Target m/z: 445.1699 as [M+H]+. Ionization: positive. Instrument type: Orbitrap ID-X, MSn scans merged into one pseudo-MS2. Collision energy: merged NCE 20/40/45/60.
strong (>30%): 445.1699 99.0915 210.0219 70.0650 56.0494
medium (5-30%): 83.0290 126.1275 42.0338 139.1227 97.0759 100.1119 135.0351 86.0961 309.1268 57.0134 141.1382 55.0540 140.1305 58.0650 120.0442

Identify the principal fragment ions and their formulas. 99.0915 C5H11N2+; 70.0650 C4H8N+; 56.0494 C3H6N+
Fragment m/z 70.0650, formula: C4H8N+
Which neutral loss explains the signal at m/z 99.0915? C17H15FN2O3S
Give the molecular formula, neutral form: C22H25FN4O3S
What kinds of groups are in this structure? tertiary amine, sulfonamide, benzene ring, piperazine, aryl fluoride
Output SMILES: CCCCN1CCN(S(=O)(=O)c2ccccc2-c2nc(-c3ccc(F)cc3)no2)CC1
What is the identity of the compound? 1-BUTYL-4-{2-[3-(4-FLUOROPHENYL)-1,2,4-OXADIAZOL-5-YL]BENZENESULFONYL}PIPERAZINE
